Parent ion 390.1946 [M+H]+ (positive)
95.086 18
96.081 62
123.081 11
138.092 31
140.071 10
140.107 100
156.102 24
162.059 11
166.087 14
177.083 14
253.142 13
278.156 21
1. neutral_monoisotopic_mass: 389.1863
2. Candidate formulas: C13H32ClN5O4S (+2.5 ppm), C19H24FN5O3 (+2.6 ppm), C16H28FN5O3S (-6.1 ppm), C26H28ClN (-9.5 ppm); 78 CHNOPSFCl formulas within 10 ppm
3. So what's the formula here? C19H24FN5O3
4. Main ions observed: 278.156 C16H21FNO2+, 156.102 C8H14NO2+, 140.107 C8H14NO+, 140.071 C7H10NO2+, 96.081 C6H10N+, 95.086 C7H11+
5. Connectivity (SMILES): Cc1nnnn1C(Cc1ccc(F)cc1)C(=O)N1CCCC(CCC(=O)O)C1
6. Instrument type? Bruker timsTOF Pro 2
7. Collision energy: 40 eV
8. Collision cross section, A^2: 190.3
